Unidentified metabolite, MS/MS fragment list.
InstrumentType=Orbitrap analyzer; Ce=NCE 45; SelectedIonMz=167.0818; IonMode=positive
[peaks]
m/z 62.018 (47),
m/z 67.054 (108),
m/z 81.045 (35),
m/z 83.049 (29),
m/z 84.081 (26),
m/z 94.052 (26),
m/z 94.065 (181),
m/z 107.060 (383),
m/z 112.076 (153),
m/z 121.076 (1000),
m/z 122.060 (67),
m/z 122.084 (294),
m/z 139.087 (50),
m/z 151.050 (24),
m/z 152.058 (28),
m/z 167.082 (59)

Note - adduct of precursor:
[M+H]+
Neutral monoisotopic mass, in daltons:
166.0742
The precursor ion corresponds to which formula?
C8H11N2O2+
Main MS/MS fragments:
139.087 C7H11N2O+, 122.084 C7H10N2+, 121.076 C7H9N2+, 107.060 C6H7N2+, 81.045 C4H5N2+
Can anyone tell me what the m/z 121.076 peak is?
C7H9N2+
What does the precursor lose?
CO (carbon monoxide) to 139.087; CH2O2 (formic acid (or H2O + CO)) to 121.076
What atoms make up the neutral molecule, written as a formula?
C8H10N2O2
Degrees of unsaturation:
5
Substructure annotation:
carboxylic acid, pyrimidine
What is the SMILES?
CC(C)(C(=O)O)c1cncnc1
